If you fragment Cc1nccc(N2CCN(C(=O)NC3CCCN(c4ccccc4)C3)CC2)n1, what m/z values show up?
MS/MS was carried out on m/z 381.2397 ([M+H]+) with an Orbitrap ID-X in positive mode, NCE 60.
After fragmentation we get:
strong (>30%): 160.1122 [C11H14N+]
medium (5-30%): 203.1181 [C12H15N2O+] 179.1293 [C9H15N4+] 158.0965 [C11H12N+] 136.0870 [C7H10N3+] 132.0808 [C9H10N+] 109.0760 [C6H9N2+] 104.0494 [C7H6N+]
weak (<5%): 162.1026 [C9H12N3+] 118.0651 [C8H8N+] 106.0651 [C7H8N+]
